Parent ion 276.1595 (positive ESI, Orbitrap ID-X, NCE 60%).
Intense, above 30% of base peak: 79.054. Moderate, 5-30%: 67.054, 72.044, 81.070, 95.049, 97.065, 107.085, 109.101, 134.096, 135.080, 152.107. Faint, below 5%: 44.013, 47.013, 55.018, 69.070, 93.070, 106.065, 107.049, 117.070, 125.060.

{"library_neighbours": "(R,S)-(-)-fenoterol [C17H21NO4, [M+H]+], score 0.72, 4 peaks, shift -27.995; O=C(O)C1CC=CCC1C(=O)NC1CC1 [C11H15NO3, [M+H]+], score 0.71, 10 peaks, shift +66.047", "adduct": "[M+H]+", "neutral_mass": "275.1521", "candidate_formulas": "C16H21NO3 (+0.3 ppm), C11H22ClN5O (+3.4 ppm), C10H22N5O2P (+4.0 ppm); 6 CHNOPSFCl formulas within 5 ppm", "formula": "C16H21NO3", "precursor_ion": "C16H22NO3+", "fragments": "152.107 C9H14NO+; 109.101 C8H13+; 107.085 C8H11+; 97.065 C6H9O+; 81.070 C6H9+; 79.054 C6H7+; 72.044 C3H6NO+; 67.054 C5H7+", "smiles": "O=C(O)C1CC=CC(NC(=O)C2CC3C=CC2CC3)C1"}
